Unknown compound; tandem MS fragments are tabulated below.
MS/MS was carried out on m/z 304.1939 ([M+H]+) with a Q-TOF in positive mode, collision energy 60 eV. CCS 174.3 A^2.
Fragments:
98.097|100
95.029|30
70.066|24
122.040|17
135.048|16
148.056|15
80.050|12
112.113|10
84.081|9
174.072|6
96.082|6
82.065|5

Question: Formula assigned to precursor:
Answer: C16H23FN5+
Question: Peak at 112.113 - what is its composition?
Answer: C7H14N+
Question: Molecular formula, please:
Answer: C16H22FN5
Question: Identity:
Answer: N-{[1-(4-fluorophenyl)-1H-1,2,3-triazol-4-yl]methyl}-1,2-dimethylpiperidin-4-amine
Question: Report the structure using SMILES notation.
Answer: c1cc(F)ccc1-n1cc(CNC2CCN(C)C(C)C2)nn1
